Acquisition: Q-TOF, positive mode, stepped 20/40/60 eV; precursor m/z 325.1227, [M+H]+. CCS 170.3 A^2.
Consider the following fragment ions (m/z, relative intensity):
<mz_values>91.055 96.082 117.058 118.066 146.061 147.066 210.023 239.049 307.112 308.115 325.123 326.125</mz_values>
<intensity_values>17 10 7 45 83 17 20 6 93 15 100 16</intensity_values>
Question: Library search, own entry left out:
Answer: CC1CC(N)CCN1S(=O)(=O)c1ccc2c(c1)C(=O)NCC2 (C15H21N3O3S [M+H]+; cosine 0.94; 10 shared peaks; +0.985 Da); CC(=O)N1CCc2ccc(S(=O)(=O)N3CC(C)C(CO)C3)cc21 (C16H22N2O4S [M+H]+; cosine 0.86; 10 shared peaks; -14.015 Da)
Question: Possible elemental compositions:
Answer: C15H20N2O4S (+3.2 ppm), C16H21FN2S2 (+7.4 ppm), C10H18F2N6O2S (-8.0 ppm), C7H19ClF2N6O4 (+9.2 ppm); 61 CHNOPSFCl formulas within 10 ppm
Question: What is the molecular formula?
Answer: C15H20N2O4S
Question: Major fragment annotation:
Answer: 307.112 C15H19N2O3S+, 210.023 C9H8NO3S+, 146.061 C9H8NO+, 118.066 C8H8N+, 91.055 C7H7+
Question: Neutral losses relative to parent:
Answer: H2O (water) to 307.112
Question: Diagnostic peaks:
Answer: 91.055 = benzyl/tropylium
Question: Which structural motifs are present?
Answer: lactam; alcohol; sulfonamide; benzene ring; pyrrolidine
Question: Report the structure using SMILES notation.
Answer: CC1CN(S(=O)(=O)c2ccc3c(c2)C(=O)NCC3)CC1CO
